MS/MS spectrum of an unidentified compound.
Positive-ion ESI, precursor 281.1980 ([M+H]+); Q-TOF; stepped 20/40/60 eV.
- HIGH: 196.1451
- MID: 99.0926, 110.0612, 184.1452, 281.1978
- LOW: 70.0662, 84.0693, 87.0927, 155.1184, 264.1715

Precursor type [M+H]+; M(neutral) = 281.1980 - 1.0073 = 280.1907 Da.
Exam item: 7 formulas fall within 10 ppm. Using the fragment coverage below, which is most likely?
C11H25FN4O3 -1.2 ppm, 96%
C14H24N4O2 +2.8 ppm, 100%
C12H29N2O3P -3.1 ppm, 87%
best_formula=C14H24N4O2 ppm_error=+2.8 rdbe=5
Here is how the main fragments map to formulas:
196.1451 C10H18N3O+, loss of C4H7NO
184.1452 C9H18N3O+, loss of C5H7NO
110.0612 C6H8NO+, loss of C8H17N3O
99.0926 C5H11N2+, loss of C9H14N2O2
87.0927 C4H11N2+, loss of C10H14N2O2
Substructure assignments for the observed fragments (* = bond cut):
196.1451 *N1CCN(Cc2nc(C)c(C)o2)CC1
184.1452 *CN1CCN(C(=O)C(C)(C)N)CC1
110.0612 *Cc1nc(C)c(C)o1
99.0926 *CN1CCN(*)CC1
Best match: Cc1nc(CN2CCN(C(=O)C(C)(C)N)CC2)oc1C [C14H24N4O2]
